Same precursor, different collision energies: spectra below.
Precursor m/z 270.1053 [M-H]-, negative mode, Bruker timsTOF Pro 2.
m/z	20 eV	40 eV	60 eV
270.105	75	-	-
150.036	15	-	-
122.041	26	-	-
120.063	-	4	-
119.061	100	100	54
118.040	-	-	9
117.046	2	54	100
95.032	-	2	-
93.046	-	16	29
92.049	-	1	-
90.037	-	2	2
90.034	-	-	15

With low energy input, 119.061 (C7H7N2-) is the prominent product ion; with high energy input, 117.046 (C7H5N2-) is.
- Identify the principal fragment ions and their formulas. 150.036 C8H5FNO-; 122.041 C7H5FN-; 119.061 C7H7N2-; 117.046 C7H5N2-; 93.046 C5H5N2-; 90.034 C6H4N-
- Give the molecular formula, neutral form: C15H14FN3O
- Write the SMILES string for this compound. O=C(NCc1ccc(F)cc1)c1cncnc1C1CC1
